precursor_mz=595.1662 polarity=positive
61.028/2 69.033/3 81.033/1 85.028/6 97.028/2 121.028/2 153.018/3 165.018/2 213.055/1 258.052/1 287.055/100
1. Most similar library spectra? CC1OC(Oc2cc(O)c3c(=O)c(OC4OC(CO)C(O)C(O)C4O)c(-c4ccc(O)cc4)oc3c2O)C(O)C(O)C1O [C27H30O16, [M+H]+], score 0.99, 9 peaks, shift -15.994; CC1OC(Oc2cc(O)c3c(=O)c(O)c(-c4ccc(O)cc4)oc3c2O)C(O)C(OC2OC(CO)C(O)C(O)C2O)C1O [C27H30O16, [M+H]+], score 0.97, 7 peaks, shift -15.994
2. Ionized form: [M+H]+
3. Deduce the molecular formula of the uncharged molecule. C27H30O15
4. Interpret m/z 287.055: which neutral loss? C12H20O9
5. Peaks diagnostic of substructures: 153.018 = flavonoid A-ring RDA ion (1,3A+)
6. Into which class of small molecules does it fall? Phenylpropanoids and polyketides > Flavonoids > Flavonoid glycosides
7. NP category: Shikimates and Phenylpropanoids; Flavonoids
8. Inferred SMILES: CC1OC(Oc2cc(O)c3c(=O)c(OC4OC(CO)C(O)C(O)C4O)c(-c4ccc(O)cc4)oc3c2)C(O)C(O)C1O
9. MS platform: Orbitrap ID-X
10. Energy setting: NCE 60%
